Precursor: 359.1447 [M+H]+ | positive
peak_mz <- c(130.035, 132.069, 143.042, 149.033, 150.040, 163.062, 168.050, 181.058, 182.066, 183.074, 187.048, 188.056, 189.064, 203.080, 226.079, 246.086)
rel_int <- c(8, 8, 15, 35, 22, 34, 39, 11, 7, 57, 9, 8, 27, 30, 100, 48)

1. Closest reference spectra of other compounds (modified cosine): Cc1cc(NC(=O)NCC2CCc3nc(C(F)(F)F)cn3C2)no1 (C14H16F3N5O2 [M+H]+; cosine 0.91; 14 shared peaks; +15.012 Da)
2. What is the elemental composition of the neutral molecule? C14H17F3N6O2
3. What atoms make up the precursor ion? C14H18F3N6O2+
4. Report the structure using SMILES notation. Cc1nc(CNC(=O)NCC2CCc3nc(C(F)(F)F)cn3C2)no1
5. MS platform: Bruker timsTOF Pro 2
6. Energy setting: 60 eV
7. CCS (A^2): 169.7
